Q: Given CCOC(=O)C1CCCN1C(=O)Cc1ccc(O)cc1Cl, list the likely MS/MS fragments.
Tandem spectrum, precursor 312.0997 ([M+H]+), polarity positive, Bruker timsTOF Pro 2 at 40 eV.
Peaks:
70.065 14
141.011 100
144.102 7
CCS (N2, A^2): 170.0
